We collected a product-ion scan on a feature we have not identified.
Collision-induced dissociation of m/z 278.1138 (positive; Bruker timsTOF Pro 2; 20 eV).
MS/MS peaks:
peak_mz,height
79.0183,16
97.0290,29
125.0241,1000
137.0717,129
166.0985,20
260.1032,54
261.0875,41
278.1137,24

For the [M+H]+ case the neutral comes to 278.1138 - 1.0073 = 277.1065 Da.
Mass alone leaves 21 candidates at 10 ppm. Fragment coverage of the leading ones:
C13H15N3O4 +1.0 ppm, 100%
C10H16FN3O5 -3.2 ppm, 100%
C8H16ClN7O2 +4.1 ppm, 100%
Equal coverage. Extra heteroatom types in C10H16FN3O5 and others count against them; C13H15N3O4 stands (+1.0 ppm, RDBE 8).
Peak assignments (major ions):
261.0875 C13H13N2O4+, loss of ammonia (H3N)
260.1032 C13H14N3O3+, loss of water (H2O)
137.0717 C7H9N2O+, loss of C6H7NO3
125.0241 C6H5O3+, loss of C7H11N3O
Proposed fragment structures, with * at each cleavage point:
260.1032 *C(=O)c1ccc(CNC(=O)c2cc(C(C)C)[nH]n2)o1
137.0717 *C(=O)c1cc(C(C)C)[nH]n1
125.0241 *Cc1ccc(C(=O)O)o1
Confirmed: CC(C)c1cc(C(=O)NCc2ccc(C(=O)O)o2)n[nH]1 (C13H15N3O4).
